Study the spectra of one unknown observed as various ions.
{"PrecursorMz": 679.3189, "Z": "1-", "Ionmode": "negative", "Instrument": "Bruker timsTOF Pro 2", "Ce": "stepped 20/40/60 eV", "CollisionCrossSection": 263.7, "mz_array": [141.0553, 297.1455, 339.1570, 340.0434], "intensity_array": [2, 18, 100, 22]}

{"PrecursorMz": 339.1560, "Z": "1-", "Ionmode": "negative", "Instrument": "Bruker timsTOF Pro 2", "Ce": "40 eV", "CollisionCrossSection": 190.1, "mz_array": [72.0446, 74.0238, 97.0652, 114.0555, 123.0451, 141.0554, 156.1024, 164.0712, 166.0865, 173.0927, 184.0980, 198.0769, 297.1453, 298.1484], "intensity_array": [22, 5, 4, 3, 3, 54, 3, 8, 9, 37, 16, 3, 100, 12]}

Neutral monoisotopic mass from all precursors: 340.1631 from 679.3189 as [2M-H]-, 340.1633 from 339.1560 as [M-H]-.
FORMULA: C16H24N2O6
FRAGMENTS: from the [2M-H]- precursor, 339.1570 C16H23N2O6-; 297.1455 C14H21N2O5-
SMILES: CC(=O)N(CC(=O)O)CC1CN(C(=O)C2CC3CCC2O3)CCO1
NAME: 2-{N-[(4-{7-oxabicyclo[2.2.1]heptane-2-carbonyl}morpholin-2-yl)methyl]acetamido}acetic acid
